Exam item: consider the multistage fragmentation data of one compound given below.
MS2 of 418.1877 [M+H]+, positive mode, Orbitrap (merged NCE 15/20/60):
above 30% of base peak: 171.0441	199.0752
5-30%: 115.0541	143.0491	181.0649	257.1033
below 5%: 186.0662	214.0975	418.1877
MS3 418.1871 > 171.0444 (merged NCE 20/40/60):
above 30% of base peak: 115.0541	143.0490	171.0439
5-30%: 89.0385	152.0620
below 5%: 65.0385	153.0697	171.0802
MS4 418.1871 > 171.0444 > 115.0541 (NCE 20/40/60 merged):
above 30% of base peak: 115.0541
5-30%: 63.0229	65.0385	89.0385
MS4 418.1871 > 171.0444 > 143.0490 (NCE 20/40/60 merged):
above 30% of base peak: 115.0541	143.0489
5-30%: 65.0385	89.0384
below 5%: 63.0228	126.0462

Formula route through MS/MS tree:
C23H24N5O3+ -(C12H17N5O)-> C11H7O2+ -(C2O2)-> C9H7+
C23H24N5O3+ -(C12H17N5O)-> C11H7O2+ -(CO)-> C10H7O+
{"formula": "C23H23N5O3", "smiles": "CCOc1ccc2ccccc2c1C(=O)Nc1cc(C)nn1-c1nc(=O)cc(CC)[nH]1"}
